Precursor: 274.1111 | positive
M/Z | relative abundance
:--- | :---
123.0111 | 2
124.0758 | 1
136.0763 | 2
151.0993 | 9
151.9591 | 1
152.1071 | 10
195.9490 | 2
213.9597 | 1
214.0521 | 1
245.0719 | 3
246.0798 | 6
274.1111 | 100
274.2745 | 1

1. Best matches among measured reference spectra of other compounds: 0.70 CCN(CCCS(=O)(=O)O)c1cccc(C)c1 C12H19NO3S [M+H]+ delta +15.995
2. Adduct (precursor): [M+H]+
3. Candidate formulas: C12H19NO4S (+1.3 ppm), C10H21F2NOS2 (+2.1 ppm), C9H20FNO5S (-2.9 ppm), C7H14F3N5O3 (-3.8 ppm), C14H21Cl2N (-4.7 ppm); 12 CHNOPSFCl formulas within 5 ppm
4. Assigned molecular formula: C12H19NO4S
5. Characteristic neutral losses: C2H4 (ethylene) to 246.0798
6. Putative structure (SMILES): CCN(CCCS(=O)(=O)O)c1cccc(OC)c1
7. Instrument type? Orbitrap ID-X
8. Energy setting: NCE 20%
